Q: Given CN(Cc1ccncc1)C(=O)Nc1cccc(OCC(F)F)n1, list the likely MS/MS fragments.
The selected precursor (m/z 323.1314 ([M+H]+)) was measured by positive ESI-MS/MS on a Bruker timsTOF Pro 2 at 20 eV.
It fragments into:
large [> 30 %]: [123.093 / 323.132 [C15H17F2N4O2+]]
medium [5–30 %]: [121.077 / 201.048 [C8H7F2N2O2+]]
small [≤ 5 %]: [80.050 [C5H6N+]]
Ion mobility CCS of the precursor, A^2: 173.6
